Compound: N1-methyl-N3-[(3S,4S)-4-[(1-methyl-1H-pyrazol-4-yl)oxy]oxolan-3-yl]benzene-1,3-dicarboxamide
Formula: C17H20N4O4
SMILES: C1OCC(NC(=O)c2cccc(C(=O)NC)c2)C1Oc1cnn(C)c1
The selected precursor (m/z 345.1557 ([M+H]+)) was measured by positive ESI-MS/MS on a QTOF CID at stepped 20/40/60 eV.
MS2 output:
-----
	97.0400 (13) (C4H5N2O+)
	106.0657 (40) (C7H8N+)
	134.0605 (21) (C8H8NO+)
	162.0556 (100) (C9H8NO2+)
	167.0821 (16) (C8H11N2O2+)
	314.1136 (25) (C16H16N3O4+)
	345.1562 (88) (C17H21N4O4+)
-----
Ion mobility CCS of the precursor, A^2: 173.8
